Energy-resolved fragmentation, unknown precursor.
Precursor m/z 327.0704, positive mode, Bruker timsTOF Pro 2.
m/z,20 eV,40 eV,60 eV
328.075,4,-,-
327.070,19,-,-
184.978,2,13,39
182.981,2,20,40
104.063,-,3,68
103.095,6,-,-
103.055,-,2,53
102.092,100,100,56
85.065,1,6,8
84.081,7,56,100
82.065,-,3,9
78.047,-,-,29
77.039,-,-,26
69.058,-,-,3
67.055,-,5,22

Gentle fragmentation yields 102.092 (C5H12NO+) as the main ion, while stronger fragmentation makes 84.081 (C5H10N+) the main ion.
ADDUCT: [M+H]+
FRAGMENTS: 182.981 C8H8Br+; 104.063 C8H8+; 103.055 C8H7+; 102.092 C5H12NO+; 84.081 C5H10N+; 77.039 C6H5+; 67.055 C5H7+
FORMULA: C14H19BrN2O2
SMILES: C1CC(CO)N(C(=O)NCc2cccc(C)c2Br)C1
NAME: (2R)-N-[(2-bromo-3-methylphenyl)methyl]-2-(hydroxymethyl)pyrrolidine-1-carboxamide
